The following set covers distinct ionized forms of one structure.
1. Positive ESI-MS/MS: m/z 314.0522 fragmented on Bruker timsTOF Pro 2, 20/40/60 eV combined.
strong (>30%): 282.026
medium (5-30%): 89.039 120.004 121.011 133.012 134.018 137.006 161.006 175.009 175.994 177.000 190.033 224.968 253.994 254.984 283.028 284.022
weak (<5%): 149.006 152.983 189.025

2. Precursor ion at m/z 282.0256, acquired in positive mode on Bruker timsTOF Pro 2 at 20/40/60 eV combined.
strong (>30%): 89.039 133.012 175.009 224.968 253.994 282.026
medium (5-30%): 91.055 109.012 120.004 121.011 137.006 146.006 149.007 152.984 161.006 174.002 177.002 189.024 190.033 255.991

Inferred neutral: 313.0449 from 314.0522 as [M+H]+, 313.0445 from 282.0256 as [M+H-CH3OH]+
Formula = C13H15NO4S2
Fragments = from the [M+H]+ precursor, 282.026 C12H12NO3S2+, 253.994 C10H8NO3S2+, 224.968 C9H5O3S2+, 175.994 C9H4O2S+, 133.012 C8H5S+
Smiles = CCN(C)S(=O)(=O)c1c(C(=O)OC)sc2ccccc12
